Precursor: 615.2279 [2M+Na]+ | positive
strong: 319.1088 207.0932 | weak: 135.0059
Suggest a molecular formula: C14H20N2O3S. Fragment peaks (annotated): 319.1088 C14H20N2NaO3S+, 207.0932 C9H16N2NaS+. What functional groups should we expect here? carboxylic acid, amide, thiazole. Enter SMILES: CC(NC(=O)C1CC1C(=O)O)c1nc(C(C)(C)C)cs1. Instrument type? Bruker timsTOF Pro 2. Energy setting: 60 eV. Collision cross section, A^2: 235.8.
